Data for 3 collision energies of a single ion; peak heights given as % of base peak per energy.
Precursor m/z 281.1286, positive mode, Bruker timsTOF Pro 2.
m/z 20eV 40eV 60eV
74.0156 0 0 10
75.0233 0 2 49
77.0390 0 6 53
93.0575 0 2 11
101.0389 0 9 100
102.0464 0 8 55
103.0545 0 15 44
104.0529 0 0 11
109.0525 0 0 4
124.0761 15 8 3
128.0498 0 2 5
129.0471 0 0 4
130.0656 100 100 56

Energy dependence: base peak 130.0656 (C9H8N+) at low CE -> 101.0389 (C8H5+) at high CE.
{"adduct": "[M+H]+", "formula": "C17H16N2O2", "smiles": "N(CC(=O)Nc1ccc(OC)cc1)c1cccc(C#C)c1"}
